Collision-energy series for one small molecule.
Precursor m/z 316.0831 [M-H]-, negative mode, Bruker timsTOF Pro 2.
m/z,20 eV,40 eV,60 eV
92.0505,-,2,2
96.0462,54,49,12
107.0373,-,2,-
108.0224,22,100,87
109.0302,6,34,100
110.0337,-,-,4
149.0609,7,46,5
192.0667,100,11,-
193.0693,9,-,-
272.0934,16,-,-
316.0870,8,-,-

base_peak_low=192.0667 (C10H10NO3-); base_peak_high=109.0302 (C6H5O2-)
Question: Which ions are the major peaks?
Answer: 272.0934 C15H14NO4-, 192.0667 C10H10NO3-, 149.0609 C9H9O2-, 109.0302 C6H5O2-, 108.0224 C6H4O2-, 96.0462 C5H6NO-
Question: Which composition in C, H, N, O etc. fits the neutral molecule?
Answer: C16H15NO6
Question: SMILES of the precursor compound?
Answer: CC1Oc2ccccc2OC1C(=O)NCc1ccc(C(=O)O)o1
